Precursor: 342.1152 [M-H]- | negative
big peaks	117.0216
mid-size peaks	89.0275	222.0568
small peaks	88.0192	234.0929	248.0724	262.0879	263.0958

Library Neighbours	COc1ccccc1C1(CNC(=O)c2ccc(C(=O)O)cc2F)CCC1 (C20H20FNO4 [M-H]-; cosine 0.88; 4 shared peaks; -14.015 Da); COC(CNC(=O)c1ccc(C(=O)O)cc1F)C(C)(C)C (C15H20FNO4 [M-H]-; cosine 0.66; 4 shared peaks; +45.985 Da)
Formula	C19H18FNO4
Fragments	262.0879 C17H12NO2-, 222.0568 C11H9FNO3-, 117.0216 C7H3NO-
Smiles	COc1ccc(C(NC(=O)c2ccc(C(=O)O)cc2F)C2CC2)cc1
Name	4-{[cyclopropyl(4-methoxyphenyl)methyl]carbamoyl}-3-fluorobenzoic acid
Instrument	Bruker timsTOF Pro 2
Collision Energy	40 eV
Ccs	196.3
